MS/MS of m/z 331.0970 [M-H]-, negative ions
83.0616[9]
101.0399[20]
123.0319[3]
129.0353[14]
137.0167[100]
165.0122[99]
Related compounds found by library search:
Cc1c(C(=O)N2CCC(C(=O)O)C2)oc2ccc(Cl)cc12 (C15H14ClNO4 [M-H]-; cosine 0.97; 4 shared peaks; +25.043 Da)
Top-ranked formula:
C16H17ClN4O2
Identify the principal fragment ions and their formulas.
165.0122 C9H6ClO-, 137.0167 C8H6Cl-, 129.0353 C9H5O-, 123.0319 C4H3N4O-, 101.0399 C8H5-
Putative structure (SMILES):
Cc1c(C(=O)NCc2nncn2C(C)C)oc2ccc(Cl)cc12
Instrument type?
Bruker timsTOF Pro 2
Energy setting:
40 eV
CCS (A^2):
181.9
